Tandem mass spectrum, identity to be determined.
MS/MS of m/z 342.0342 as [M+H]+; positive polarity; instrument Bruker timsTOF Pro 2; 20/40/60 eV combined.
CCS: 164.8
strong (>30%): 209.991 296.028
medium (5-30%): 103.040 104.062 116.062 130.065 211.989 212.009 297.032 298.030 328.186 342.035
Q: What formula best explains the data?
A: C14H16BrNO4
Q: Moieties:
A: carboxylic acid; amide; methoxy; benzene ring; aryl bromide
Q: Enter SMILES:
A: COC(C)(C(=O)O)C(=O)N1CCc2c(Br)cccc2C1
Q: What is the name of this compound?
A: 3-(5-bromo-1,2,3,4-tetrahydroisoquinolin-2-yl)-2-methoxy-2-methyl-3-oxopropanoic acid
